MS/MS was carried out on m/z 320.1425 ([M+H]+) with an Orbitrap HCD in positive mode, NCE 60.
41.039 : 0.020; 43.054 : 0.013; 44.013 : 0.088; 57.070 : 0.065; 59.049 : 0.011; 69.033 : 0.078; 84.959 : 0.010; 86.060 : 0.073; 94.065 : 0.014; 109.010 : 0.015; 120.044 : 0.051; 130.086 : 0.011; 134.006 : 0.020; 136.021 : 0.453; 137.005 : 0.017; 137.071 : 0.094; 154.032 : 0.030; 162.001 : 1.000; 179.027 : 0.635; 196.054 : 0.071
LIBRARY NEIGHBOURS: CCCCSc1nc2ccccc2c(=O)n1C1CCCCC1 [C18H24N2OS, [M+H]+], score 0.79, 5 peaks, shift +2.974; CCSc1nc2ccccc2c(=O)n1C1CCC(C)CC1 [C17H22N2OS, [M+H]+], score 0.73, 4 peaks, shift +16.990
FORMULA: C16H21N3O2S
GROUPS: amide; aniline nitrogen; benzene ring
SMILES: CC(C)(C)NC(=O)c1ccc(NC(=S)NC(=O)C2CC2)cc1
